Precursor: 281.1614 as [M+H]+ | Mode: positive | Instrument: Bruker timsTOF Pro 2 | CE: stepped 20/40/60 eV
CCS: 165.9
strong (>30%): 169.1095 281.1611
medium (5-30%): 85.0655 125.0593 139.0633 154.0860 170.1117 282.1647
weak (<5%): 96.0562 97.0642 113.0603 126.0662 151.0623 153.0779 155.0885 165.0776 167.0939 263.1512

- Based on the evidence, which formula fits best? C13H20N4O3
- What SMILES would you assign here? c1(OC)ncnc(N(C)C)c1NC(=O)C1CCOCC1
